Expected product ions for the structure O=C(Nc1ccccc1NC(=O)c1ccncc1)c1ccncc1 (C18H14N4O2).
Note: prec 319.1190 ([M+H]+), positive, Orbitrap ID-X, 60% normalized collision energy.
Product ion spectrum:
DOMINANT (above 30% of base peak): 78.0336 [C5H4N+],79.0414 [C5H5N+],106.0286 [C6H4NO+]. INTERMEDIATE (5-30%): 80.0493 [C5H6N+],96.0442,107.0602 [C6H7N2+],109.0520,111.0313,240.0768 [C13H10N3O2+]. MINOR (below 5%): 107.0364 [C6H5NO+],213.0898.
